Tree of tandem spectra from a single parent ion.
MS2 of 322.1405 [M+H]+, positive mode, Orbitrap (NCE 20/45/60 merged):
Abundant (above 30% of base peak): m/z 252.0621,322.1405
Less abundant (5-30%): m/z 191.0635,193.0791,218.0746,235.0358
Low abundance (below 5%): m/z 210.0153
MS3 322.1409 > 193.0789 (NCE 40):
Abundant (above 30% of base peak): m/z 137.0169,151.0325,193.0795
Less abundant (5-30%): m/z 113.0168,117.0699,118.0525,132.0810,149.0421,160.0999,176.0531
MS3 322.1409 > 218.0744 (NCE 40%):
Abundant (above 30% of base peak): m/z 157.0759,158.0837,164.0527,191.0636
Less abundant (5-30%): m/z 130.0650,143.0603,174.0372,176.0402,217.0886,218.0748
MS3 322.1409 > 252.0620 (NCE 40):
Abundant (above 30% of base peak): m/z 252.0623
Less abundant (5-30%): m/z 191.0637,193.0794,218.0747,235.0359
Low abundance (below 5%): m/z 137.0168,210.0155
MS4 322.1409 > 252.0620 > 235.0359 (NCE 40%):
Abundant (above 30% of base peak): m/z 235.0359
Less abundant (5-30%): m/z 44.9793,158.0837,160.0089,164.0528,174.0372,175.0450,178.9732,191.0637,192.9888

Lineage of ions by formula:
C16H24N3S2+ -(C5H12S)-> C11H12N3S+
C16H24N3S2+ -(C5H10)-> C11H14N3S2+ -(H3N)-> C11H11N2S2+
What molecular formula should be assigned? C16H23N3S2
Candidate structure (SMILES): CC(C)CCSc1nc(N)c2c3c(sc2n1)CC(C)CC3
